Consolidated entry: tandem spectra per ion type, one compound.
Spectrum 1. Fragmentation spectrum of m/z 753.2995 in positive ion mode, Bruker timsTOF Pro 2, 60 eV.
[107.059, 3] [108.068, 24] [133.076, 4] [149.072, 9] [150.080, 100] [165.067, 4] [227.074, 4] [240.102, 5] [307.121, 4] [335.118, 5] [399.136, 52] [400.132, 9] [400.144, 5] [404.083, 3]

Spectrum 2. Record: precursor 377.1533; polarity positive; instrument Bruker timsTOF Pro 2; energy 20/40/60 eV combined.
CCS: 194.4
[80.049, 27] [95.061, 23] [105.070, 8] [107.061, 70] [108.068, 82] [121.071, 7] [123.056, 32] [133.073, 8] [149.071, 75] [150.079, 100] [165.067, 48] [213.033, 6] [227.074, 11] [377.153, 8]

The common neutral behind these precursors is 376.1461 from 753.2995 as [2M+H]+, 376.1460 from 377.1533 as [M+H]+.
- Molecular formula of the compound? C19H24N2O4S
- MS2 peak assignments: from the [2M+H]+ precursor, 227.074 C11H15O3S+; 150.080 C8H10N2O+; 149.072 C8H9N2O+; 133.076 C8H9N2+; 108.068 C6H8N2+
- Common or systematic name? N-{4-[2-methoxy-4-methyl-5-(propan-2-yl)benzenesulfonamido]phenyl}acetamide
- Assigned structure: COc1cc(C)c(C(C)C)cc1S(=O)(=O)Nc1ccc(NC(C)=O)cc1
